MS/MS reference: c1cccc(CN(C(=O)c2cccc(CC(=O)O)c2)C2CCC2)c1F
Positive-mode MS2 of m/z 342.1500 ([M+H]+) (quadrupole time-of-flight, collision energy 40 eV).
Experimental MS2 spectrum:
- Small, ≤ 5 %: 83.0297 / 79.0549 / 89.0393
- Medium, 5–30 %: 135.0444
- Large, > 30 %: 109.0453 / 163.0393
Ion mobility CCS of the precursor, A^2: 178.3
